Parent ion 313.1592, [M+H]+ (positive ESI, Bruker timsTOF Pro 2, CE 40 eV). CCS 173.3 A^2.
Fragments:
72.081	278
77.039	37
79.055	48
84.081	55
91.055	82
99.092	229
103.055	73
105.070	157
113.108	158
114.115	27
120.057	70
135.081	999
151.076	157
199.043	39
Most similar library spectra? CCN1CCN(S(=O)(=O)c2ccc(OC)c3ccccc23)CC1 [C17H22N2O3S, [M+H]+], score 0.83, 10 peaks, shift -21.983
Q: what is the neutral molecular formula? C15H24N2O3S
Equivalents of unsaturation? 5
Write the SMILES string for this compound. O=S(=O)(c1cc(C)c(OC)cc1C)N1CCN(CC)CC1
